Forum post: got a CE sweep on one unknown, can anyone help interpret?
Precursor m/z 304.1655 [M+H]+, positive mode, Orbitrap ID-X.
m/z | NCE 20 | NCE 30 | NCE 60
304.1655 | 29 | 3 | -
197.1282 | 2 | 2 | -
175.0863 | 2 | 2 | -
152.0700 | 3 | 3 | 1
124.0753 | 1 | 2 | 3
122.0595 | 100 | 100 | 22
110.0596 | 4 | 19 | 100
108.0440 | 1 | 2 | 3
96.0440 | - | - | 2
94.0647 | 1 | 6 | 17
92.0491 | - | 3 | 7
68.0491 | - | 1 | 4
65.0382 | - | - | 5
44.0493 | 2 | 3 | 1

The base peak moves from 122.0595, C7H8NO+, at the lowest energy to 110.0596, C6H8NO+, at the highest.
1. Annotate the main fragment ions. 122.0595 C7H8NO+, 110.0596 C6H8NO+, 94.0647 C6H8N+
2. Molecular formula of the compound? C16H21N3O3
3. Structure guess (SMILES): COc1ncccc1CN(C)C(=O)CCc1c(C)noc1C
4. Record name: 3-(3,5-DIMETHYL-1,2-OXAZOL-4-YL)-N-[(2-METHOXYPYRIDIN-3-YL)METHYL]-N-METHYLPROPANAMIDE
